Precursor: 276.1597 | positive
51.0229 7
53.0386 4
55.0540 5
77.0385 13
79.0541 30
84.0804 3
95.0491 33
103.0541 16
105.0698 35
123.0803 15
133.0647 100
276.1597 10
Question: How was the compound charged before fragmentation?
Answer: [M+H]+
Question: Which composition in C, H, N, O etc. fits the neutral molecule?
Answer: C16H21NO3
Question: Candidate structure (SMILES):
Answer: Cc1ccc(C(=O)N(CCC(=O)O)CC2CC2)cc1C
Question: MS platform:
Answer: Orbitrap ID-X, MSn scans merged into one pseudo-MS2
Question: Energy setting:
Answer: NCE 20/30/40/60 merged
